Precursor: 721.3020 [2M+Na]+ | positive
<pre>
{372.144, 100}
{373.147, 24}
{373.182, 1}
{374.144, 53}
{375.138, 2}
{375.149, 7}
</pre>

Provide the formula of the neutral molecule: C18H24ClN3O2. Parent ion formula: C36H48Cl2N6NaO4+. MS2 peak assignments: 372.144 C18H24ClN3NaO2+. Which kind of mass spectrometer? Bruker timsTOF Pro 2. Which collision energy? 40 eV. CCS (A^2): 276.1.
